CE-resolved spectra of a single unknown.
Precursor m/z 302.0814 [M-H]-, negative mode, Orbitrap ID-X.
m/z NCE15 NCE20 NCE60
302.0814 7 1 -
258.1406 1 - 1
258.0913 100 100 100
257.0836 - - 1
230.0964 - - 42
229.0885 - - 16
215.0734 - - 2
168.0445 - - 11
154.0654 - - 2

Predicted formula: C19H13NO3. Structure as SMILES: Cc1ccc2cc(-c3nc4ccccc4cc3C(=O)O)oc2c1.
